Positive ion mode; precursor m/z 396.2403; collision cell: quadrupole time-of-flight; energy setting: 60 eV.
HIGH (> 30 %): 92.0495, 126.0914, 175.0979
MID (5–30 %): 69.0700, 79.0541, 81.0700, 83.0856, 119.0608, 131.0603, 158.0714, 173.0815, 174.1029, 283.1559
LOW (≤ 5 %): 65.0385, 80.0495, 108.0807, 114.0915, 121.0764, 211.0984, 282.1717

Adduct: [M+H]+
Formula: C22H29N5O2
Name: 4-cyclopentaneamido-N-{1-[(pyridin-2-yl)methyl]-1H-pyrazol-4-yl}cyclohexane-1-carboxamide
Smiles: O=C(Nc1cnn(Cc2ccccn2)c1)C1CCC(NC(=O)C2CCCC2)CC1
